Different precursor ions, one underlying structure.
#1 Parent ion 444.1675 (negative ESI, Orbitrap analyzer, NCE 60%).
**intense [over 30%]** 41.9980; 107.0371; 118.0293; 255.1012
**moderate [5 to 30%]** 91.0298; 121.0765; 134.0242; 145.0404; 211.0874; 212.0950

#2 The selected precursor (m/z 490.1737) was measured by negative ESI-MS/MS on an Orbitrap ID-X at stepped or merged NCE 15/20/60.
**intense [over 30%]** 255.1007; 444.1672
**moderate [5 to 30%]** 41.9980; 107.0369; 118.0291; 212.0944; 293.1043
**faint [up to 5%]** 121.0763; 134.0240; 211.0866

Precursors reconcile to 445.1748 from 444.1675 as [M-H]-; 445.1755 from 490.1737 as [M+HCOO]-.
Deduce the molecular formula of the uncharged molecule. C24H23N5O4. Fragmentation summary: from the [M+HCOO]- precursor, 444.1672 C24H22N5O4-, 41.9980 CNO-. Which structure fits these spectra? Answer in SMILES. c1cc(OC)ccc1-c1nnc(COc2ccc(NC(=O)c3n[nH]c4c3CCCC4)cc2)o1.
